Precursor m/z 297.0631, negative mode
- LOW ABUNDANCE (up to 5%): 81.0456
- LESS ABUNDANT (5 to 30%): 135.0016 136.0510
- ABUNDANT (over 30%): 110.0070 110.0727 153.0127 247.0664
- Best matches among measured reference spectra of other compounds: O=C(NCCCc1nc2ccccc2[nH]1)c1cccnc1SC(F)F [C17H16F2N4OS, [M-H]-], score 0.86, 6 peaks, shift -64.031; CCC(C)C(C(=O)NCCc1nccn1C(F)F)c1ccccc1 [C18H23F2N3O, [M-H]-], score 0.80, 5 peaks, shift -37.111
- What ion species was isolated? [M-H]-
- Formula: C12H12F2N4OS
- Structure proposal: O=C(NCCc1ncc[nH]1)c1cccnc1SC(F)F
- MS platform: Bruker timsTOF Pro 2
- Collision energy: 40 eV
- CCS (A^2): 163.3
